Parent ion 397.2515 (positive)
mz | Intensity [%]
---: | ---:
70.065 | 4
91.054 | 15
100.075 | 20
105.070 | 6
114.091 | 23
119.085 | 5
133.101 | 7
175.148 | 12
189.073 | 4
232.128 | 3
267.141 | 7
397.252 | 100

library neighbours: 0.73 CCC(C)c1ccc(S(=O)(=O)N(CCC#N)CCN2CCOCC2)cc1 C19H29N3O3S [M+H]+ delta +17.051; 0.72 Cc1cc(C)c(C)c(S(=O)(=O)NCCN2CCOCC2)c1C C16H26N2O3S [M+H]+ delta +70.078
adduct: [M+H]+
candidate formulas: C21H36N2O3S (-1.1 ppm), C22H29FN6 (+1.1 ppm), C14H30F6N6 (+1.5 ppm), C21H34ClFN4 (-3.5 ppm), C16H31F3N6O2 (-4.6 ppm); 24 CHNOPSFCl formulas within 5 ppm
formula: C21H36N2O3S
precursor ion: C21H37N2O3S+
fragments: 267.141 C15H23O2S+; 114.091 C6H12NO+; 100.075 C5H10NO+; 91.054 C7H7+; 70.065 C4H8N+
diagnostic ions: 100.075 = methylene-morpholinium; 91.054 = benzyl/tropylium
smiles: CC(C)c1cc(C(C)C)c(S(=O)(=O)NCCN2CCOCC2)c(C(C)C)c1
instrument: Orbitrap ID-X
collision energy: stepped or merged NCE 20/45/60
